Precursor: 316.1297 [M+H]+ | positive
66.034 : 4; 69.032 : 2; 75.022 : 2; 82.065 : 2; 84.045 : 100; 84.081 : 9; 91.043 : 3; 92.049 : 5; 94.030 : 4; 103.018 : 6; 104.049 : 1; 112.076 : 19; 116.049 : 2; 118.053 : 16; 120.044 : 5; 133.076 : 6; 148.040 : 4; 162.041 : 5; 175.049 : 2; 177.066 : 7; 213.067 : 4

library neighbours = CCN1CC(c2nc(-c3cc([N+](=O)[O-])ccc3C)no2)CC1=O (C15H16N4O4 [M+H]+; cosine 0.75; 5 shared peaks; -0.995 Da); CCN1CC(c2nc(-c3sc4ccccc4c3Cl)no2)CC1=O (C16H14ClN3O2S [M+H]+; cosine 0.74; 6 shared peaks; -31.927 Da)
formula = C16H17N3O4
precursor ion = C16H18N3O4+
smiles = CCN1CC(C(=O)Nc2cccc3c2C(=O)N(C)C3=O)CC1=O
instrument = Bruker timsTOF Pro 2
collision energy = 60 eV
ccs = 177.4
